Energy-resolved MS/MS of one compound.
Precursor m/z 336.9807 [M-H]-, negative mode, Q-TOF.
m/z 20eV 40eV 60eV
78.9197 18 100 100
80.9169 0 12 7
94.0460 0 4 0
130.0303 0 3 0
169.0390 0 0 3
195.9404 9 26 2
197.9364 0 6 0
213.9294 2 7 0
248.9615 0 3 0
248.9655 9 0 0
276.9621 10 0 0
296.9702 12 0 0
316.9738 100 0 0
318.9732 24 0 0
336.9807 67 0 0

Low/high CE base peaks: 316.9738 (C11H8BrF2N2O2-) / 78.9197 (Br-).
Formula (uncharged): C11H10BrF3N2O2. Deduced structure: FC(F)CN(C)C(=O)C(=O)Nc1cc(Br)ccc1F.
